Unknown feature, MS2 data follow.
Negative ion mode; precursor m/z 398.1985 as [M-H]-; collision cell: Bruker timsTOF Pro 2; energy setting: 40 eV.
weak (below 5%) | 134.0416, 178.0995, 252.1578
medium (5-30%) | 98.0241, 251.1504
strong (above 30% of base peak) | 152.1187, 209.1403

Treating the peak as [M-H]- leaves a neutral of 398.1985 + 1.0073 = 399.2058 Da.
Within 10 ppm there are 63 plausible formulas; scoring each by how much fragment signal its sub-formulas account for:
C20H30FNO6 +0.2 ppm, 100%
C19H25F4N5 +2.9 ppm, 100%
C21H26FN5O2 -3.2 ppm, 100%
In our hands C21H26FN5O2 and C19H25F4N5 covered the product ions equally; we went with C21H26FN5O2 (-3.2 ppm, RDBE 11).
Breaking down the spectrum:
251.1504 C12H19N4O2-, loss of C9H6FN
209.1403 C10H17N4O-, loss of C11H8FNO
152.1187 C8H14N3-, loss of C13H11FN2O2
98.0241 C4H4NO2-, loss of C17H21FN4
Proposed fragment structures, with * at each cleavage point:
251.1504 *C(NC(C)=O)C(=O)Nc1cc(CC(C)(C)C)[nH]n1
209.1403 *NC(*)C(=O)Nc1cc(CC(C)(C)C)[nH]n1
152.1187 *Nc1cc(CC(C)(C)C)[nH]n1
98.0241 *C(=O)C(*)NC(C)=O
On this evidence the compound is N-[3-(2,2-dimethylpropyl)-1H-pyrazol-5-yl]-2-acetamido-3-(6-fluoro-1H-indol-3-yl)propanamide (C21H26FN5O2), SMILES CC(=O)NC(Cc1c[nH]c2cc(F)ccc12)C(=O)Nc1cc(CC(C)(C)C)[nH]n1.
